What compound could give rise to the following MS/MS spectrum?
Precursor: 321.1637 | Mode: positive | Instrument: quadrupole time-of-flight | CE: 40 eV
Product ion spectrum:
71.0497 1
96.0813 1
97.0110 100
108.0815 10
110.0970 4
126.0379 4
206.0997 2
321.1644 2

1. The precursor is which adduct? [M+H]+
2. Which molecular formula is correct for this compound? C17H24N2O2S
3. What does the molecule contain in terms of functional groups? amide; secondary amine; piperidine; thiophene
4. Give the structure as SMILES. O=C(C1CCCO1)N(Cc1ccsc1)C1CC12CCNCC2
5. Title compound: N-{6-azaspiro[2.5]octan-1-yl}-N-[(thiophen-3-yl)methyl]oxolane-2-carboxamide
